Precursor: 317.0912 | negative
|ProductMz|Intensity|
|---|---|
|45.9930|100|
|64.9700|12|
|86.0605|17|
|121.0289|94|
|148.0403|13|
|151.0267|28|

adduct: [M+Cl]-
neutral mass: 282.1216
formula: C13H18N2O5
class: Benzenoids / Benzene and substituted derivatives
smiles: CC(C)C(=O)NC(CO)C(O)c1ccc([N+](=O)[O-])cc1
name: Corynecin III
instrument: Orbitrap ID-X
collision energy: 60% (normalized)
